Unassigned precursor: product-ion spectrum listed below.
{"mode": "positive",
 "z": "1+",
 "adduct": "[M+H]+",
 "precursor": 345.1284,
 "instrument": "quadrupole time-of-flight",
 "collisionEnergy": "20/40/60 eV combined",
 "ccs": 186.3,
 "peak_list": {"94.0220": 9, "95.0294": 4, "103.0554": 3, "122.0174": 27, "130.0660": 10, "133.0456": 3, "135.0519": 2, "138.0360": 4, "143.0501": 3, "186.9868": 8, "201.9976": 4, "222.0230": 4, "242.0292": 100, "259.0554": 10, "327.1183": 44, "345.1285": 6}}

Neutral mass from [M+H]+: 345.1284 - 1.0073 = 344.1211 Da.
Taking C15H21FN2O4S from the 80 candidates at 10 ppm (+1.5 ppm error, RDBE 6).
Sub-formulas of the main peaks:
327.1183 C15H20FN2O3S+, loss of water (H2O)
259.0554 C10H12FN2O3S+, loss of C5H10O
242.0292 C10H9FNO3S+, loss of C5H13NO
201.9976 C7H5FNO3S+, loss of C8H17NO
186.9868 C7H4FO3S+, loss of C8H18N2O
95.0294 C6H4F+, loss of C9H18N2O4S
94.0220 C6H3F+, loss of C9H19N2O4S
Fragment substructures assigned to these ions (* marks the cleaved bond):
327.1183 *C(CCC)CNC(=O)c1ccc(F)c(S(=O)(=O)NC2CC2)c1
259.0554 *NC(=O)c1ccc(F)c(S(=O)(=O)NC2CC2)c1
242.0292 *C(=O)c1ccc(F)c(S(=O)(=O)NC2CC2)c1
186.9868 *C(=O)c1ccc(F)c(S(*)(=O)=O)c1
We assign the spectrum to 3-(cyclopropylsulfamoyl)-4-fluoro-N-(2-hydroxypentyl)benzamide, formula C15H21FN2O4S, SMILES CCCC(O)CNC(=O)c1ccc(F)c(S(=O)(=O)NC2CC2)c1.
